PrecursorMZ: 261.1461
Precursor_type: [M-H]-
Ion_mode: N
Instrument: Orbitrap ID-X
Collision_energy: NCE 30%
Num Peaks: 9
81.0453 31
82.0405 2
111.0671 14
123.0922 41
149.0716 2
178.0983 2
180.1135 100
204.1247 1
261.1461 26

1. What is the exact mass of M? 262.1542
2. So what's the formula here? C12H18N6O
3. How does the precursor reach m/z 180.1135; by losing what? C3H3N3
4. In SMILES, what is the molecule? Cc1c(C(=O)N(C)Cc2ncn[nH]2)cnn1C(C)C
